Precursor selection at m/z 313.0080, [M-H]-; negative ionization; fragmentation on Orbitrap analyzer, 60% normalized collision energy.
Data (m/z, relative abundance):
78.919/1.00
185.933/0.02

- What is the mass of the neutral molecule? 314.0154
- Give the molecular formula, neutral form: C13H15BrO4
- What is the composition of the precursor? C13H14BrO4-
- Give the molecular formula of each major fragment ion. 78.919 Br-
- Key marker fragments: 78.919 = bromide
- In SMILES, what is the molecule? COc1cc(C(=O)O)cc(Br)c1OC1CCCC1
